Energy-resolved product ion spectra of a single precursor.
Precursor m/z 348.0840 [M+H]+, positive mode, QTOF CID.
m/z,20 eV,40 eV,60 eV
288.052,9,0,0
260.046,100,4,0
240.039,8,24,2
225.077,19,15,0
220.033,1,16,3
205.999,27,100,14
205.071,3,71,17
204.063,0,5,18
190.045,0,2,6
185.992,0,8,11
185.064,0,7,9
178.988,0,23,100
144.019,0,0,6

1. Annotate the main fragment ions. 225.077 C12H9N4O+, 178.988 C7H3ClF3+
2. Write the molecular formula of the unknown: C13H13ClF3N5O
3. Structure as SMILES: n1nn(-c2ccc(Cl)cc2C(F)(F)F)cc1C(C)(C)NC(N)=O
